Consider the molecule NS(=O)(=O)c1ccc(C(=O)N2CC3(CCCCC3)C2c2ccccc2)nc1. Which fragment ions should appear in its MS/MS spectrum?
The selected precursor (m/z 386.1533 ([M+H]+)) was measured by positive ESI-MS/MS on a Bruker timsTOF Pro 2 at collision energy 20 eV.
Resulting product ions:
117.0702	14
129.0701	5
143.0859	6
185.0025	3
185.1331	49
202.0287	21
214.0288	100
216.0251	6
386.1540	13
